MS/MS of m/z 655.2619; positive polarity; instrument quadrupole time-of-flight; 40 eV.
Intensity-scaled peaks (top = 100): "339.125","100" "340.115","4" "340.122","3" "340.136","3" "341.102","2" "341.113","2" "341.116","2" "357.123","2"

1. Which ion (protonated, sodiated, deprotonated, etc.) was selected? [2M+Na]+
2. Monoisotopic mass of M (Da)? 316.1358
3. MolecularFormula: C16H20N4OS
4. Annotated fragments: 339.125 C16H20N4NaOS+
